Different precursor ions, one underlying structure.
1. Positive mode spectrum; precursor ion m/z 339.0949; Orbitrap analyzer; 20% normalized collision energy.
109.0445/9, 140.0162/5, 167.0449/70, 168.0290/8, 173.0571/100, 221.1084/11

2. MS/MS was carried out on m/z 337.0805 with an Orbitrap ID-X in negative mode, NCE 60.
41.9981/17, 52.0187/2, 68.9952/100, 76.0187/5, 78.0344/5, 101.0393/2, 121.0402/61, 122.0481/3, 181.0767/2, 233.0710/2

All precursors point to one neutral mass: 338.0876 from 339.0949 as [M+H]+, 338.0878 from 337.0805 as [M-H]-.
Formula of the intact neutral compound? C16H13F3N2O3
Note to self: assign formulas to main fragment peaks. from the [M-H]- precursor, 121.0402 C6H5N2O-; 78.0344 C5H4N-; 76.0187 C5H2N-; 68.9952 CF3-; 41.9981 CNO-
Top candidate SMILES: O=C(O)c1ccc(C(=O)NC(CC(F)(F)F)c2ccccc2)nc1
